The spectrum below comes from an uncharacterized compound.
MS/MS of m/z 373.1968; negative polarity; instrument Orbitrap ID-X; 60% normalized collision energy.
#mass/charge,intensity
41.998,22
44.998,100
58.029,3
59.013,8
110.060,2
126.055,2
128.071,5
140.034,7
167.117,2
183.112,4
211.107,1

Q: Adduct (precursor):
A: [M+HCOO]-
Q: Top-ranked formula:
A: C16H28N2O5
Q: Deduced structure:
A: N(C(=O)C(OC(C)=O)C(CCC)NC(=O)OC(C)(C)C)C1CC1
